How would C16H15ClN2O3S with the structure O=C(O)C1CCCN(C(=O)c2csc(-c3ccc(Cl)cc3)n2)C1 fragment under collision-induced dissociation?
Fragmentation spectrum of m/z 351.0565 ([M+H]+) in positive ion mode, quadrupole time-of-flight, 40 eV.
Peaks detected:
m/z	I	label
221.978	100	C10H5ClNOS+
193.983	21	C9H5ClNS+
150.011	6
239.989	6
CCS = 177.9
